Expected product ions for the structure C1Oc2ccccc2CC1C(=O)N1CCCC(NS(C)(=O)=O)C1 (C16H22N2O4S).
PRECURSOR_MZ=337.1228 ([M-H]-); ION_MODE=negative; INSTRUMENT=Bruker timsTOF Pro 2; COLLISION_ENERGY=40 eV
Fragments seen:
LOW, 0-5%: 91.9810 [CH2NO2S-]
MID, 5-30%: 78.9732 [HNO2S-], 78.9856 [CH3O2S-], 131.0494 [C9H7O-], 133.0657 [C9H9O-], 159.0451 [C10H7O2-], 162.0467 [C5H10N2O2S-], 259.1462 [C15H19N2O2-]
HIGH, 30-100%: 93.9969 [CH4NO2S-], 177.0702 [C6H13N2O2S-]
